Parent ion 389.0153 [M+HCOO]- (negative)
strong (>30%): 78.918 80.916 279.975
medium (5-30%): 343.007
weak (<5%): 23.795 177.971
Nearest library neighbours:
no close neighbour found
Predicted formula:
C13H14BrFN2O3
Annotated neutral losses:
CH2O2 (formic acid from the adduct) to 343.007
Can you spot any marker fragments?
78.918 = bromide
Structure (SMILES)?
NC(=O)C1(O)CCCN(C(=O)c2cc(F)ccc2Br)C1
Which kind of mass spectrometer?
Bruker timsTOF Pro 2
Collision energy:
40 eV
Collision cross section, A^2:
172.5
